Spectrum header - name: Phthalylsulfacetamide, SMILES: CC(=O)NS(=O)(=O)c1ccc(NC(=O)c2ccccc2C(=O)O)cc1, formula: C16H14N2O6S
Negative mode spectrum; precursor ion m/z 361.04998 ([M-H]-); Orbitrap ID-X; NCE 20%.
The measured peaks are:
strong (>30%): 213.03348 [C8H9N2O3S-]
medium (5-30%): 120.98353 [C2H3NO3S-] 196.07640 [C13H10NO-] 317.05933 [C15H13N2O4S-]
weak (<5%): 162.05562 171.02290 [C6H7N2O2S-]
